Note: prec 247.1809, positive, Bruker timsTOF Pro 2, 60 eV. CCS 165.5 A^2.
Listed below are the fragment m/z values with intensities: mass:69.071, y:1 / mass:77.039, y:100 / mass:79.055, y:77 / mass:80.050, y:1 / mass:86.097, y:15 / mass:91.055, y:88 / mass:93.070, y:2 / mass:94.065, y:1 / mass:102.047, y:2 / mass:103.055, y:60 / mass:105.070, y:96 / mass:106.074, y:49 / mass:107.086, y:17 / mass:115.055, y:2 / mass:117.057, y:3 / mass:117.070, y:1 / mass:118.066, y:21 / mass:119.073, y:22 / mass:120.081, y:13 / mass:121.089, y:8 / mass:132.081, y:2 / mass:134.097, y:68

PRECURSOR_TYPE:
[M+H]+
Formula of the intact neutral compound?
C15H22N2O
What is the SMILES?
Cc1cc(C)cc(NCC(=O)N2CCCCC2)c1
Structure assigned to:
2-[(3,5-dimethylphenyl)amino]-1-(piperidin-1-yl)ethan-1-one
